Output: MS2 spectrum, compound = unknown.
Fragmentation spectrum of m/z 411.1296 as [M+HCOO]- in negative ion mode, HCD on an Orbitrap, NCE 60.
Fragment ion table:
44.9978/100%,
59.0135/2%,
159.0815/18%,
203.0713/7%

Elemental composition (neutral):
C18H22O8
Elucidated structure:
C(O)C1OC(OC(=O)c2ccc3c(c2)CC(C(=C)C)O3)C(O)C(O)C1O
